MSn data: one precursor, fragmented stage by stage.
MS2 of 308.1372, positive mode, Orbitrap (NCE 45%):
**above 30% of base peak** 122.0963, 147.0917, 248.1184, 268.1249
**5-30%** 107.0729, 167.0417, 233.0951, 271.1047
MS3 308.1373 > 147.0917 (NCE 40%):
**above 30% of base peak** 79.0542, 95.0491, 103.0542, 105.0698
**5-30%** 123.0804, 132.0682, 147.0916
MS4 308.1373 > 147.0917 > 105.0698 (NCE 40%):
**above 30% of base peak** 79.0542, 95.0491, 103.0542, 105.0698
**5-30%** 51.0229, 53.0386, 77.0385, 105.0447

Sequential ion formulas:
C16H17F3N3+ -(C7H6F3N)-> C9H11N2+ -(CH2N2)-> C8H9+
Fragmented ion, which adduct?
[M+H]+
Based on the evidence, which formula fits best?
C16H16F3N3
Name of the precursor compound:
1A-116
Write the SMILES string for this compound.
Cc1cc(C)cc(NC(N)=Nc2ccccc2C(F)(F)F)c1
